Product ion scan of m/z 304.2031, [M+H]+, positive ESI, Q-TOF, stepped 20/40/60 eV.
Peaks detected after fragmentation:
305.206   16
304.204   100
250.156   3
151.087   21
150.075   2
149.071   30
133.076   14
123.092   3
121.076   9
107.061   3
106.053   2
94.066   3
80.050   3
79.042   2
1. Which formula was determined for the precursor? C17H26N3O2+
2. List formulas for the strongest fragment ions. 250.156 C13H20N3O2+; 151.087 C8H11N2O+; 149.071 C8H9N2O+; 133.076 C8H9N2+; 121.076 C7H9N2+
3. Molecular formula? C17H25N3O2
4. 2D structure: CN(C)c1ccncc1C(=O)N1CCCC(OCC2CC2)C1
